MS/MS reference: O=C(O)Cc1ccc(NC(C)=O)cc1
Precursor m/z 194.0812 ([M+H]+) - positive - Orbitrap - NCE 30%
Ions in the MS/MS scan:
MAJOR: 106.0648
MODERATE: 148.0754
MINOR: 194.0809
